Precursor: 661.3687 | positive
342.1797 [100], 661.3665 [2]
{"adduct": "[2M+Na]+", "formula": "C17H25N3O3", "fragments": "342.1797 C17H25N3NaO3+", "rdbe": "7", "instrument": "Bruker timsTOF Pro 2", "collision_energy": "stepped 20/40/60 eV", "ccs": "266.2"}
